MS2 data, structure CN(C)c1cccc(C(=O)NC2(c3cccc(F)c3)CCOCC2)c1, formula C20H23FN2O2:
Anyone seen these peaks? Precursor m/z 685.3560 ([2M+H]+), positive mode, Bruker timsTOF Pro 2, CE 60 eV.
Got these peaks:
[165.102, 100] <C9H13N2O+>,
[343.182, 92] <C20H24FN2O2+>,
[122.097, 46] <C8H12N+>,
[148.076, 19] <C9H10NO+>,
[179.086, 16],
[149.076, 12] <C10H10F+>,
[150.080, 8],
[109.045, 5] <C7H6F+>,
[161.076, 4] <C11H10F+>,
[120.084, 3]
